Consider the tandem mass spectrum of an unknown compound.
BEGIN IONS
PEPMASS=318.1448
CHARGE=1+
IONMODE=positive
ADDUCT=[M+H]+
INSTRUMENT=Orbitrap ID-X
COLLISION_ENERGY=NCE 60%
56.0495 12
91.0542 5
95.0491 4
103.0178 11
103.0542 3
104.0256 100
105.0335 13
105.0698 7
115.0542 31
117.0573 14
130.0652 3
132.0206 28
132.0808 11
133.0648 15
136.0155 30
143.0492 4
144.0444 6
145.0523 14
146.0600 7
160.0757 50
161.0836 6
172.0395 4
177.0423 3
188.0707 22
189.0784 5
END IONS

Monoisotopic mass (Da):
317.1376
Parent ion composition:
C16H20N3O4+
Note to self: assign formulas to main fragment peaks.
188.0707 C11H10NO2+; 160.0757 C10H10NO+; 145.0523 C9H7NO+; 132.0206 C8H4O2+; 117.0573 C8H7N+; 105.0335 C7H5O+; 104.0256 C7H4O+; 56.0495 C3H6N+
Fragment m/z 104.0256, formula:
C7H4O+
Product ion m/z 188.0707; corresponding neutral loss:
C5H10N2O2
Are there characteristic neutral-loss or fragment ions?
105.0335 = benzoyl
Assigned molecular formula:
C16H19N3O4
Total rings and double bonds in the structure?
9
Functional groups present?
amide; benzene ring; morpholine
Top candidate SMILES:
NC(=O)C1CN(C(=O)c2ccc(C(=O)NC3CC3)cc2)CCO1
